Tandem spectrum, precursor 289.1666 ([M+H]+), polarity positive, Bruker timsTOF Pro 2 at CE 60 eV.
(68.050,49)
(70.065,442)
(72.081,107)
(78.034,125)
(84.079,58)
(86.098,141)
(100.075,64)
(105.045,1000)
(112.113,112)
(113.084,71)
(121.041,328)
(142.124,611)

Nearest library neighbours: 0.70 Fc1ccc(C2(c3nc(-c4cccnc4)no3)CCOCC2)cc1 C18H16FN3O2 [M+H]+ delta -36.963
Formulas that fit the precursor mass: C8H20N10S (0.0 ppm), C15H20N4O2 (+2.4 ppm), C15H28OS2 (+4.0 ppm), C10H21ClN8 (+5.4 ppm); 15 CHNOPSFCl formulas within 10 ppm
Proposed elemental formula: C15H20N4O2
Which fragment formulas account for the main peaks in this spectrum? 142.124 C8H16NO+, 121.041 C6H5N2O+, 112.113 C7H14N+, 100.075 C5H10NO+, 86.098 C5H12N+, 78.034 C5H4N+, 72.081 C4H10N+, 70.065 C4H8N+
How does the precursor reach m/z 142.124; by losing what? C7H5N3O
SMILES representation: CCC1CN(C(C)c2nc(-c3ccncc3)no2)CCO1
